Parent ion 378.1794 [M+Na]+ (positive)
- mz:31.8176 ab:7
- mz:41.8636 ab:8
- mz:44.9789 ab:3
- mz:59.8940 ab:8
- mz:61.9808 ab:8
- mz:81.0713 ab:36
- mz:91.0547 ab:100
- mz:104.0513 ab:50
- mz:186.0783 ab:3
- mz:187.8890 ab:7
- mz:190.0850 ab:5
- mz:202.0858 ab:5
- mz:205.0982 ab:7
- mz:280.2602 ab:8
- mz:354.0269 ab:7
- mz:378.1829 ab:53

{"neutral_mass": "355.1896", "candidate_formulas": "C20H25N3O3 (+1.7 ppm), C18H27F2N3S (+2.3 ppm), C16H21N9O (+9.2 ppm); 45 CHNOPSFCl formulas within 10 ppm", "formula": "C20H25N3O3", "precursor_ion": "C20H25N3NaO3+", "smiles": "Cc1nc(C2CN(C(=O)C3CCC(c4ccccc4)CC3)CCO2)no1", "instrument": "Bruker timsTOF Pro 2", "collision_energy": "40 eV", "ccs": "202.0"}
